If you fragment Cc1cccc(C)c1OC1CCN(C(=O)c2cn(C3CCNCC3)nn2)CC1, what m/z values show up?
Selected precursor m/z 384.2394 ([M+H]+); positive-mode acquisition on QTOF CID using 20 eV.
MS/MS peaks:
384.241	100
84.081	96
206.155	81
301.172	44
151.087	40
262.167	27
82.066	19
273.161	13
153.103	11
179.093	10
356.234	7
204.139	6
302.169	5
204.103	4
247.181	3
161.097	2
258.149	2
122.061	2
